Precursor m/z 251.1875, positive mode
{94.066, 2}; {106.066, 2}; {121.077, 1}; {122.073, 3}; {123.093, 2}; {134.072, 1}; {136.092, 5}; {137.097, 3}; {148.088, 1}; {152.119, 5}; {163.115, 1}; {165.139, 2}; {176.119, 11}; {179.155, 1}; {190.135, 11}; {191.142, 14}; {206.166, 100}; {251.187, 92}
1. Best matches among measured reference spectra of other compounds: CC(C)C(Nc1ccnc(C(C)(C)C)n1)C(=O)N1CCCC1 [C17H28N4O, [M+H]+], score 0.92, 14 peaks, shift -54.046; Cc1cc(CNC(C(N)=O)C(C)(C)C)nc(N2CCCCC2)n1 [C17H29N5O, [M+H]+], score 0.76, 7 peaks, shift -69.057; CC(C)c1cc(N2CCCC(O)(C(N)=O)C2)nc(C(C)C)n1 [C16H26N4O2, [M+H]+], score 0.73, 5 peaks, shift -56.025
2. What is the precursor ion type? [M+H]+
3. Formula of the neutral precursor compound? C13H22N4O
4. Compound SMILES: N(c1ccnc(C(C)(C)C)n1)C(C(N)=O)C(C)C
5. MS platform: Bruker timsTOF Pro 2
6. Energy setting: 20/40/60 eV combined
7. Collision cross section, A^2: 163.7
